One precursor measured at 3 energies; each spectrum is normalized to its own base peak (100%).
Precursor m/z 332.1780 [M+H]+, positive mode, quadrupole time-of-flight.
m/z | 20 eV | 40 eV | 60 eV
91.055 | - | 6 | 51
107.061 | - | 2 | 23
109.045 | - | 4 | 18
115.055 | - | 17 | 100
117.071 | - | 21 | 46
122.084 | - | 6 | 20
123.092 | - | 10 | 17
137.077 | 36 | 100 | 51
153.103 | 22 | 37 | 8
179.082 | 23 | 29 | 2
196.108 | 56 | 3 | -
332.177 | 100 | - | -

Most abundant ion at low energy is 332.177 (C18H23FN3O2+); at high energy it is 115.055 (C9H7+).
{"fragments": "196.108 C9H14N3O2+, 179.082 C9H11N2O2+, 137.077 C9H10F+, 123.092 C7H11N2+, 122.084 C7H10N2+, 115.055 C9H7+, 109.045 C7H6F+, 107.061 C6H7N2+", "formula": "C18H22FN3O2", "smiles": "Cc1cc(F)ccc1C(C)NC(=O)C1CCOC1c1nccn1C", "name": "(2R,3R)-N-[(1S)-1-(4-fluoro-2-methylphenyl)ethyl]-2-(1-methyl-1H-imidazol-2-yl)oxolane-3-carboxamide"}
